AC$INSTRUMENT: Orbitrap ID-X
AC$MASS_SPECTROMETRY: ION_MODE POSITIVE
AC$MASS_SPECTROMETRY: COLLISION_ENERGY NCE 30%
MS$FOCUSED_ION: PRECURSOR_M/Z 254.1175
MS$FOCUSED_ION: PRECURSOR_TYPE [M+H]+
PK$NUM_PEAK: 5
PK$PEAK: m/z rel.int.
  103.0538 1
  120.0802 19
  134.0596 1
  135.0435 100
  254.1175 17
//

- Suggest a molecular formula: C16H15NO2
- Formula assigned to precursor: C16H16NO2+
- Structure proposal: Cc1ccc(C2=NC(c3ccccc3)CO2)c(O)c1
